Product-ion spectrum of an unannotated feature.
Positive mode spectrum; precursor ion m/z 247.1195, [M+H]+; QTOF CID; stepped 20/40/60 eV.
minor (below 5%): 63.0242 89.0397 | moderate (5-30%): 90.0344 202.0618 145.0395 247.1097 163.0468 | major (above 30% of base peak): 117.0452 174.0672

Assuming [M+H]+, subtracting the adduct gives 247.1195 - 1.0073 = 246.1122 Da for the neutral.
Candidates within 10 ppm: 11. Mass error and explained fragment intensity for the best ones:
C12H14N4O2 +2.2 ppm, 98%
C10H19N2O3P -4.5 ppm, 43%
C7H15ClN8 +5.7 ppm, 43%
C7H14F4N4O +7.5 ppm, 48%
best_formula=C12H14N4O2 ppm_error=+2.2 rdbe=8
Major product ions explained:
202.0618 C10H8N3O2+, loss of dimethylamine or ethylamine (C2H7N)
174.0672 C9H8N3O+, loss of C3H7NO
145.0395 C8H5N2O+, loss of C4H10N2O
117.0452 C7H5N2+, loss of C5H10N2O2
90.0344 C6H4N+, loss of C6H11N3O2
Compound: C(C)NC(=O)CNC(=O)c1ccc(C#N)c(C)n1; Formula: C12H14N4O2
